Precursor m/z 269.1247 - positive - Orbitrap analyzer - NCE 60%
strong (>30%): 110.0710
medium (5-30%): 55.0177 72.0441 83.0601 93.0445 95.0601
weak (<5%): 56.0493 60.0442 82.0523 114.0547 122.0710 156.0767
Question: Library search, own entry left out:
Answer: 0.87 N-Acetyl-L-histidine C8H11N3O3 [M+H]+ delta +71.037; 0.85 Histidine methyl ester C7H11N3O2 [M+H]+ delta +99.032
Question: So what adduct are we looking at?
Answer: [M+H]+
Question: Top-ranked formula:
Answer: C11H16N4O4
Question: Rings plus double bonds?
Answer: 6
Question: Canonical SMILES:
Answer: C(C)(=O)NCCC(=O)NC(Cc1cnc[nH]1)C(=O)O
Question: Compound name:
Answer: Acetylcarnosine
